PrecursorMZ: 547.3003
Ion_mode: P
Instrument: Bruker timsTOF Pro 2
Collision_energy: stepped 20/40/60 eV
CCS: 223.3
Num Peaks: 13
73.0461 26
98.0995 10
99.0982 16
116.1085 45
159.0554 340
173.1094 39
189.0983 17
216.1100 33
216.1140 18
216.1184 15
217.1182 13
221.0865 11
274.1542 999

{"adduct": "[2M+H]+", "neutral_mass": "273.1477", "formula": "C15H19N3O2", "precursor_ion": "C30H39N6O4+", "fragments": "274.1542 C15H20N3O2+; 159.0554 C9H7N2O+; 116.1085 C6H14NO+", "smiles": "Cc1cccc2c(C(=O)N3CCCOC(C)C3)n[nH]c12", "name": "7-methyl-3-(2-methyl-1,4-oxazepane-4-carbonyl)-1H-indazole"}
